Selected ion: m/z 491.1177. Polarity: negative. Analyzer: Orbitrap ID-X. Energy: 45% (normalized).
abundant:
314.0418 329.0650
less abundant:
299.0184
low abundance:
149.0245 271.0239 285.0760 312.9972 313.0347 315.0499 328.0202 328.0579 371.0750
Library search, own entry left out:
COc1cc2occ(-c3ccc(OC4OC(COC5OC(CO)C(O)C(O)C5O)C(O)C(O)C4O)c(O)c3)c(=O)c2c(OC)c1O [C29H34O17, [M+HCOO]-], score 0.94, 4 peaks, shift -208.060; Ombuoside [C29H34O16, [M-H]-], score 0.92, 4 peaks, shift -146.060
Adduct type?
[M-H]-
Which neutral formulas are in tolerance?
C14H23F3N6O8S (-0.1 ppm), C25H18F2N4O5 (+0.9 ppm), C12H23ClF6N8O2S (-1.6 ppm), C22H22ClF5N2O3 (+2.2 ppm), C23H24O12 (-3.7 ppm); 234 CHNOPSFCl formulas within 5 ppm
Which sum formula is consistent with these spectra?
C23H24O12
Which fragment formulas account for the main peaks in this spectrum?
329.0650 C17H13O7-; 314.0418 C16H10O7-
Parent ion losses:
C6H10O5 (an anhydrohexose) to 329.0650
Predicted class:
Flavonoid glycosides
Natural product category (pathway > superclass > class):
Shikimates and Phenylpropanoids / Flavonoids / Flavones
Structure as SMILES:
COc1cc(-c2cc(=O)c3c(OC4OC(CO)C(O)C(O)C4O)cc(O)cc3o2)cc(OC)c1O
What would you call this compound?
Tricin 5-glucoside
